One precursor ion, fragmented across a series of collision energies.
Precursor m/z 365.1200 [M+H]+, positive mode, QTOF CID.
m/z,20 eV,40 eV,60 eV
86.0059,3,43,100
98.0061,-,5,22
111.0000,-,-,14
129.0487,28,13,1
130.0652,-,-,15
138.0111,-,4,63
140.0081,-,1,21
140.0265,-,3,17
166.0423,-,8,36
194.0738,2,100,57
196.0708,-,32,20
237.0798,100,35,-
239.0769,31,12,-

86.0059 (C3H4NS+) becomes the base peak at high energy, while 237.0798 (C10H13N4OS+) holds that role at low energy.
1. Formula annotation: C17H21ClN4OS
2. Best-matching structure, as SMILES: CN(Cc1nccs1)C(=O)NC1CCCN(c2ccccc2Cl)C1
